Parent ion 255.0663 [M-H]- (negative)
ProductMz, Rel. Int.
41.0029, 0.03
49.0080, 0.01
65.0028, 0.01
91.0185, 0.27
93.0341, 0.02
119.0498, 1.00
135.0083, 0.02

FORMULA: C15H12O4
CLASS: Flavonoids / Flavans
NP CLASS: Shikimates and Phenylpropanoids; Flavonoids
NAME: Liquiritigenin
SMILES: O=C1CC(c2ccc(O)cc2)Oc2cc(O)ccc21
MAIN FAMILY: Fabaceae
INSTRUMENT: Orbitrap ID-X
COLLISION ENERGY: NCE 60%
